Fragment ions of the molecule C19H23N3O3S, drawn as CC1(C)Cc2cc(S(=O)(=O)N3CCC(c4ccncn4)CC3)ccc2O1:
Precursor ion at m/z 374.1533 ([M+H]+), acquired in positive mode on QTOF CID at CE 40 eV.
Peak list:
91.055 ... 11 (C7H7+)
95.061 ... 2 (C5H7N2+)
117.071 ... 4 (C9H9+)
119.086 ... 14 (C9H11+)
121.077 ... 62 (C7H9N2+)
132.058 ... 2
133.077 ... 5 (C8H9N2+)
134.084 ... 3 (C8H10N2+)
135.084 ... 3
147.081 ... 100 (C10H11O+)
162.104 ... 20 (C9H12N3+)
163.076 ... 61
163.111 ... 9
175.087 ... 10
211.043 ... 67 (C10H11O3S+)
226.065 ... 7
CCS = 191.4
